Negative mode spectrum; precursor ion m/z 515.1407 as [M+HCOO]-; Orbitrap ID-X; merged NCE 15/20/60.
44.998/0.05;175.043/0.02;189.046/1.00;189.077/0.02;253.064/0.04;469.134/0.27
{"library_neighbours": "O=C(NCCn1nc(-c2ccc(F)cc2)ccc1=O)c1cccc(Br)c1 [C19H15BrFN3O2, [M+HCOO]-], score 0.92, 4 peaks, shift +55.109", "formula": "C23H23FN4O4S", "fragments": "469.134 C23H22FN4O4S-; 253.064 C11H13N2O3S-", "smiles": "O=C(NCCn1nc(-c2ccc(F)cc2)ccc1=O)c1ccc(S(=O)(=O)N2CCCC2)cc1"}
